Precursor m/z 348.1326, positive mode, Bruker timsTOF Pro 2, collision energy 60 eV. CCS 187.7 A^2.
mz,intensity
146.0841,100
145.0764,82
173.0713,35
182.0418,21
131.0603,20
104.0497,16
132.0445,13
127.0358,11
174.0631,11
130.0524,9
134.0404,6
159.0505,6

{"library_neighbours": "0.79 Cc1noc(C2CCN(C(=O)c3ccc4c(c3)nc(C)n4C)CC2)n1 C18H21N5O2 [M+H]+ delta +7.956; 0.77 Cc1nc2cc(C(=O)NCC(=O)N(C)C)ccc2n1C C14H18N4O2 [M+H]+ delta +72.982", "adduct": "[M+H]+", "formula": "C18H16F3N3O", "fragments": "173.0713 C10H9N2O+, 146.0841 C9H10N2+, 145.0764 C9H9N2+", "smiles": "c1cc(C(=O)Nc2ccc(C)c(C(F)(F)F)c2)cc2nc(C)n(C)c12"}
